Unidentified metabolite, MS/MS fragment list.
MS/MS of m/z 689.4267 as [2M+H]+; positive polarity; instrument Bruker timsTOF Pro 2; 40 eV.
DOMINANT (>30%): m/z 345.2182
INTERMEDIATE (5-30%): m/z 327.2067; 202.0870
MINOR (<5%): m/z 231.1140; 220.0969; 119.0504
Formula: C20H28N2O3
Smiles: OCC1CCCC(CNC(=O)c2cccc(CN3CCCC3=O)c2)C1
